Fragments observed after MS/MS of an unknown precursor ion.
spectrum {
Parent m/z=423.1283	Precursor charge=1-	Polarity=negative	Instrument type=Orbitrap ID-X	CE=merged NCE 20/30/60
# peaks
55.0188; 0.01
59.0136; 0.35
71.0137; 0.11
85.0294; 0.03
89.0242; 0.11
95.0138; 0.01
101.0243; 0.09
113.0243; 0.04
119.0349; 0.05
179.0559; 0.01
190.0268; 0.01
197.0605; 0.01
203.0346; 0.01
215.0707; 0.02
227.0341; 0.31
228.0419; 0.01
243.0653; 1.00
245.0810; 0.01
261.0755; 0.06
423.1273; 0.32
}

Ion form [M-H]-; neutral M computed as 423.1283 + 1.0073 = 424.1356.
Candidates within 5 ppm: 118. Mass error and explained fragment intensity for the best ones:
C21H25FO6S 0.0 ppm, 100%
C17H16N10O4 -0.1 ppm, 100%
C19H19F3N4O4 -0.6 ppm, 100%
C20H24O10 -3.2 ppm, 100%
Equal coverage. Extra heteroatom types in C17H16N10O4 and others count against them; C20H24O10 stands (-3.2 ppm, RDBE 9).
Identify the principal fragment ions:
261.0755 C14H13O5-, loss of an anhydrohexose (C6H10O5)
243.0653 C14H11O4-, loss of a hexose (C6H12O6)
227.0341 C13H7O4-, loss of C7H16O6
119.0349 C4H7O4-, loss of C16H16O6
113.0243 C5H5O3-, loss of C15H18O7; hexuronic-acid or hexose ring fragment
101.0243 C4H5O3-, loss of C16H18O7
89.0242 C3H5O3-, loss of C17H18O7
71.0137 C3H3O2-, loss of C17H20O8
59.0136 C2H3O2-, loss of C18H20O8; acetate or sugar cross-ring ion
Bond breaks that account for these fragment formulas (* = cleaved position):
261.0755 *OC(C)(C)C1Cc2cc3ccc(=O)oc3c(O)c2O1
243.0653 *C(C)(C)C1Cc2cc3ccc(=O)oc3c(O)c2O1
119.0349 *OC(CO)C(O)C(*)O
101.0243 *C(O)C(O)C(*)CO
Natural-product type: Shikimates and Phenylpropanoids; Coumarins
Thus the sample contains Isorutarin (C20H24O10), drawn as c1cc2cc3c(c(O)c2oc1=O)OC(C(C)(C)OC1OC(CO)C(O)C(O)C1O)C3.
